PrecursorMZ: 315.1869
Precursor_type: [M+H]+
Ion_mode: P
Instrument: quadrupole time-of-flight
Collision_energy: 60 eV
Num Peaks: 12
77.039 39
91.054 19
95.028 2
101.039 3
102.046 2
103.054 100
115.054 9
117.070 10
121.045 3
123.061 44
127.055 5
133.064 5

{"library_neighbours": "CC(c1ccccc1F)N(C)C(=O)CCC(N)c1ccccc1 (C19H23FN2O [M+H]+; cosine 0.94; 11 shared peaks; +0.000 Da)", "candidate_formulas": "C19H23FN2O (+0.6 ppm), C22H22N2 (+4.2 ppm), C14H29F2O3P (-8.3 ppm), C15H29ClF2O2 (-8.9 ppm), C9H27ClN8S (+9.0 ppm); 23 CHNOPSFCl formulas within 10 ppm", "formula": "C19H23FN2O", "smiles": "c1cc(C(C)N(C)C(=O)CCC(N)c2ccccc2)ccc1F", "name": "4-amino-N-[1-(4-fluorophenyl)ethyl]-N-methyl-4-phenylbutanamide"}
